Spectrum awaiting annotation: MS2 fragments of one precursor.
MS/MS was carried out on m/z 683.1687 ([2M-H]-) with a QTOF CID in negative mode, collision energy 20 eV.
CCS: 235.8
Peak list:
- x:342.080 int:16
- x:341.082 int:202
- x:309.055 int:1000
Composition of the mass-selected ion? C28H35N4O12S2-. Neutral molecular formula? C14H18N2O6S. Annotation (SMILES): COC(=O)Nc1ccc(S(=O)(=O)N2CCCCC2C(=O)O)cc1.
